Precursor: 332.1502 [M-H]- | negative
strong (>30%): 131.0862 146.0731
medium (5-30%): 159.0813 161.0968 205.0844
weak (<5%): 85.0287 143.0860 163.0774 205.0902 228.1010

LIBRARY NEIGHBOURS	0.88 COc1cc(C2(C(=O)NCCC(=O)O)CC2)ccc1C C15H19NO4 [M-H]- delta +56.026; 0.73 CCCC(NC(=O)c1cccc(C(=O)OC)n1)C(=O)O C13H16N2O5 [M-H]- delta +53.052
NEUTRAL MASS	333.1576
FORMULA	C18H23NO5
FRAGMENTS	205.0844 C12H13O3-, 161.0968 C11H13O-, 159.0813 C11H11O-, 146.0731 C10H10O-, 131.0862 C10H11-
SMILES	COc1cc(C2(C(=O)N3CCOC(CC(=O)O)C3)CC2)ccc1C
INSTRUMENT	Bruker timsTOF Pro 2
COLLISION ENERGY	40 eV
CCS	257.0
